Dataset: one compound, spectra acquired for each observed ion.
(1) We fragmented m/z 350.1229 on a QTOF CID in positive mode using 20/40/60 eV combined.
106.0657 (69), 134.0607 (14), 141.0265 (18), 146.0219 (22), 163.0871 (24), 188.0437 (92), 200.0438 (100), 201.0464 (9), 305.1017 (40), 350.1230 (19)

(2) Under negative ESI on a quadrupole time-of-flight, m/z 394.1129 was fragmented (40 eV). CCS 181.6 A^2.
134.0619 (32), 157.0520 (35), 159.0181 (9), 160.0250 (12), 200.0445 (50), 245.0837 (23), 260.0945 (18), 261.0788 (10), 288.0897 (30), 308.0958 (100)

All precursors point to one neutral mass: 349.1156 from 350.1229 as [M+H]+; 349.1147 from 394.1129 as [M+HCOO]-.
{"formula": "C16H14F3N5O", "fragments": "from the [M+HCOO]- precursor, 308.0958 C16H11FN5O-, 261.0788 C15H9N4O-, 260.0945 C15H10N5-, 245.0837 C15H9N4-, 200.0445 C8H5F3N3-", "smiles": "NC(=O)C(NCc1nnc2ccc(C(F)(F)F)cn12)c1ccccc1"}
